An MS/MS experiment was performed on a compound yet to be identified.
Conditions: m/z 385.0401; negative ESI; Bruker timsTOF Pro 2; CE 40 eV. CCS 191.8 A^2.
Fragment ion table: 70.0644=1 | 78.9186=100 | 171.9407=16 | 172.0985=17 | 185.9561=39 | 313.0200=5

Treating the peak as [M-H]- leaves a neutral of 385.0401 + 1.0073 = 386.0474 Da.
Allowing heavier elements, C15H19BrN2O5 fits at -0.9 ppm (RDBE 7).
Product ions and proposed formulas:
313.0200 C12H14BrN2O3-, loss of C3H4O2
185.9561 C6H5BrNO-, loss of C9H13NO4
172.0985 C8H14NO3-, loss of C7H4BrNO2
171.9407 C5H3BrNO-, loss of C10H15NO4
78.9186 Br-, loss of C15H18N2O5; bromide
Fragment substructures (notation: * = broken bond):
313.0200 *N(CC1CCCO1)C(=O)Cn1cc(Br)ccc1=O
185.9561 *Cn1cc(Br)ccc1=O
172.0985 *N(CCC(=O)O)CC1CCCO1
171.9407 *n1cc(Br)ccc1=O
Assigned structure O=C(O)CCN(CC1CCCO1)C(=O)Cn1cc(Br)ccc1=O; molecular formula C15H19BrN2O5.
